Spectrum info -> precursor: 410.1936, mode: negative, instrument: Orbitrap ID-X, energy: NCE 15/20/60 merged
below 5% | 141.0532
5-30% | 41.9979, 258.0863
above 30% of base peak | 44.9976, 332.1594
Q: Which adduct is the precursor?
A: [M+HCOO]-
Q: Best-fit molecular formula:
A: C18H27N3O5
Q: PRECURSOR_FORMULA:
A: C19H28N3O7-
Q: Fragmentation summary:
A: 44.9976 CHO2-; 41.9979 CNO-
Q: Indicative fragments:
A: 41.9979 = cyanate
Q: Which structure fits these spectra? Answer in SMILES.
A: CC(C)(C)OC(=O)NCCNC(=O)NC(Cc1ccccc1)C(=O)OC
